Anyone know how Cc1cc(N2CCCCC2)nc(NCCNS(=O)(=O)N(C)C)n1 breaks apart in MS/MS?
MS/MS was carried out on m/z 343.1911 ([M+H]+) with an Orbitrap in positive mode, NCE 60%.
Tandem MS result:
- Big peaks (above 30% of base peak): 205.145
- Mid-size peaks (5-30%): 177.113 298.133
- Small peaks (below 5%): 84.081 123.079 150.102 159.092 194.129 206.152
